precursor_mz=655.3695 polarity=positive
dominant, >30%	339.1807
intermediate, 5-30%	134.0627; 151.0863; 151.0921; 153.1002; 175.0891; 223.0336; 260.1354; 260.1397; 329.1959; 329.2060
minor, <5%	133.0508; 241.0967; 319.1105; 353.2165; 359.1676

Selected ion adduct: [2M+Na]+
Write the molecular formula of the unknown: C17H24N4O2
Structure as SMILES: c1cccn1CCCC(=O)N1CC(CO)C(c2cnn(C)c2)C1
Instrument: Bruker timsTOF Pro 2
Energy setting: 60 eV
Collision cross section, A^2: 253.0
